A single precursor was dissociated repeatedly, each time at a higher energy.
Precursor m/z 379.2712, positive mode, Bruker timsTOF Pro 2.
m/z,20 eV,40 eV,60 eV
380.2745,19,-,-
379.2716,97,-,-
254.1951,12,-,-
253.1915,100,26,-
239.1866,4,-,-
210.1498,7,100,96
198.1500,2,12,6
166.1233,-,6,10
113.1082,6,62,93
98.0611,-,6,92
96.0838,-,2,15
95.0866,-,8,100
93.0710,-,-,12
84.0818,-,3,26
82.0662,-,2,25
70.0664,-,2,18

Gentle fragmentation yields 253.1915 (C14H25N2O2+) as the main ion, while stronger fragmentation makes 95.0866 (C7H11+) the main ion.
Q: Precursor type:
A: [M+H]+
Q: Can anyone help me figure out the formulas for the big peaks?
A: 253.1915 C14H25N2O2+, 210.1498 C12H20NO2+, 198.1500 C11H20NO2+, 166.1233 C10H16NO+, 113.1082 C6H13N2+, 98.0611 C5H8NO+, 95.0866 C7H11+, 93.0710 C7H9+
Q: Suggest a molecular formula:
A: C20H34N4O3
Q: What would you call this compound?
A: 1-{4-[(5-tert-butyl-1,2,4-oxadiazol-3-yl)methyl]-1,4-diazepan-1-yl}-2-cyclohexyl-2-hydroxyethan-1-one
Q: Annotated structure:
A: o1nc(CN2CCCN(C(=O)C(O)C3CCCCC3)CC2)nc1C(C)(C)C
